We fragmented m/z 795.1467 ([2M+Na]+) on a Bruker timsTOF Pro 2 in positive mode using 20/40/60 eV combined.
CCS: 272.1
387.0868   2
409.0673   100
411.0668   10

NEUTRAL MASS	386.0784
FORMULA	C15H18N2O8S
